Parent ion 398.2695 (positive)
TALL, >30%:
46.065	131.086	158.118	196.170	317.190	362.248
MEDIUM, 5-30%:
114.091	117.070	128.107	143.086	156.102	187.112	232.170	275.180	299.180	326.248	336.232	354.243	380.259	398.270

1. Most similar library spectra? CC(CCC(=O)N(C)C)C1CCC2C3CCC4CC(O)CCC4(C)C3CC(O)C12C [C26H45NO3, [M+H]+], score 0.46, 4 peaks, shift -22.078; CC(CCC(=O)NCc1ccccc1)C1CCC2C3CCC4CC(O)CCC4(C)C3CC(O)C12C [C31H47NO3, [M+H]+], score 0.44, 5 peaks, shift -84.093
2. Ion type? [M+H-H2O]+
3. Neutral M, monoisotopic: 415.2723
4. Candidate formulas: C25H37NO4 (+1.3 ppm), C18H34F5N5 (-1.6 ppm), C23H39F2NOS (+1.8 ppm), C26H38FNS (+4.5 ppm); 19 CHNOPSFCl formulas within 5 ppm
5. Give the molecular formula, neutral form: C25H37NO4
6. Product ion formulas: 362.248 C25H32NO+, 196.170 C12H22NO+, 46.065 C2H8N+
7. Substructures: amide; alcohol; benzene ring
8. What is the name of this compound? Bimatoprost
9. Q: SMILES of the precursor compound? CCNC(=O)CCCC=CCC1C(O)CC(O)C1C=CC(O)CCc1ccccc1
10. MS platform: Orbitrap ID-X
11. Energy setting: 15% (normalized)
